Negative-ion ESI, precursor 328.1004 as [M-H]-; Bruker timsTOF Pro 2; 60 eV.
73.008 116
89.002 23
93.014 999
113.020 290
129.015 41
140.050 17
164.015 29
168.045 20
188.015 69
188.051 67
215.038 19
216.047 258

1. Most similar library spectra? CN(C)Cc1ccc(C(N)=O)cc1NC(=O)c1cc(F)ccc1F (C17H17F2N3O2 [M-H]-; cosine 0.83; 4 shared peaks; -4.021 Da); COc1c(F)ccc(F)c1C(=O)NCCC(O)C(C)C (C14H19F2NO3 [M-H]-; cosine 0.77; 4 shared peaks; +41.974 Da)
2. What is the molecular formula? C15H17F2NO5
3. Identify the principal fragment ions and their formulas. 216.047 C12H7FNO2-; 188.051 C11H7FNO-; 113.020 C6H3F2-; 93.014 C6H2F-
4. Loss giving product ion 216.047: C3H9FO3
5. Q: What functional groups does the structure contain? carboxylic acid, amide, methoxy, benzene ring, pyrrolidine, aryl fluoride
6. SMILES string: COCC1(C(=O)O)CCN(C(=O)c2c(F)ccc(F)c2OC)C1
